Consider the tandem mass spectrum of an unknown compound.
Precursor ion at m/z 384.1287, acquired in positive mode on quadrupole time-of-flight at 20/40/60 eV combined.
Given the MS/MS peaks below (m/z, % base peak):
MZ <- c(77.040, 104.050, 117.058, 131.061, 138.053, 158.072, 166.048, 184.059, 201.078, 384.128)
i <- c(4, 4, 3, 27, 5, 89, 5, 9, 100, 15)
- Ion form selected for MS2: [M+H]+
- Proposed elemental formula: C16H16F3N5O3
- Which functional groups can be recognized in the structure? carboxylic acid, urea, benzene ring, pyrrolidine, trifluoromethyl
- 2D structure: O=C(O)C1CN(C(=O)NCc2ncnn2-c2ccccc2)CC1C(F)(F)F
